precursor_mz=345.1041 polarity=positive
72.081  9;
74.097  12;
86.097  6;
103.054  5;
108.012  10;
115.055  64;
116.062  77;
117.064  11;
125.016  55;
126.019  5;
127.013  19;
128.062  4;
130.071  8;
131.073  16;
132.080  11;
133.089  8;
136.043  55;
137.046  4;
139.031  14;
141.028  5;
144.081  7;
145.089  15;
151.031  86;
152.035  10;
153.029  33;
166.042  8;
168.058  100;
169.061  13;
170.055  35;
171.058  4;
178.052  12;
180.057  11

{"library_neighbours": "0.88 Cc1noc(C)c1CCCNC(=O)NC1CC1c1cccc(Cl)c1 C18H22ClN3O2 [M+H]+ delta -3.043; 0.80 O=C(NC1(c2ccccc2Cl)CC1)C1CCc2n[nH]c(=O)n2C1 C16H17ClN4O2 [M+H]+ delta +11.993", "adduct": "[M+H]+", "neutral_mass": "344.0961", "formula": "C15H21ClN2O3S", "precursor_ion": "C15H22ClN2O3S+", "fragments": "168.058 C9H11ClN+; 151.031 C9H8Cl+; 145.089 C10H11N+; 136.043 C4H10NO2S+; 131.073 C9H9N+; 125.016 C7H6Cl+; 116.062 C9H8+; 115.055 C9H7+", "rdbe": "6", "smiles": "CCN(CC)S(=O)(=O)CC(=O)NC1CC1c1cccc(Cl)c1", "name": "N-[2-(3-chlorophenyl)cyclopropyl]-2-(diethylsulfamoyl)acetamide", "instrument": "Bruker timsTOF Pro 2", "collision_energy": "40 eV", "ccs": "176.0"}
